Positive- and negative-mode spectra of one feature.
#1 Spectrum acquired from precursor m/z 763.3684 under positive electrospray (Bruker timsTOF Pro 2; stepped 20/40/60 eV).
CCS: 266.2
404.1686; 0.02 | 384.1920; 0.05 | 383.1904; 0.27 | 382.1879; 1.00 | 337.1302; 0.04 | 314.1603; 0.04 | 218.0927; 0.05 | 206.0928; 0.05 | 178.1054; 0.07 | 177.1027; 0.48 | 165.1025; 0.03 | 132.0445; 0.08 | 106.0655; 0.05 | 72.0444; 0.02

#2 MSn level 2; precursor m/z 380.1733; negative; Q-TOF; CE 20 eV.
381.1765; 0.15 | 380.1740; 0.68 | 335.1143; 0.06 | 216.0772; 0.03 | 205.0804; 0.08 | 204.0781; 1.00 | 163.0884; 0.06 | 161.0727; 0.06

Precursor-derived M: 381.1806 from 763.3684 as [2M+H]+, 381.1806 from 380.1733 as [M-H]-.
FORMULA: C20H23N5O3
FRAGMENTS: from the [M-H]- precursor, 335.1143 C18H15N4O3-, 204.0781 C10H10N3O2-, 163.0884 C9H11N2O-, 161.0727 C9H9N2O-
SMILES: CN(C)C(=O)Nc1ccc(CNC(=O)c2ccnc(NC(=O)C3CC3)c2)cc1
NAME: 2-cyclopropaneamido-N-({4-[(dimethylcarbamoyl)amino]phenyl}methyl)pyridine-4-carboxamide
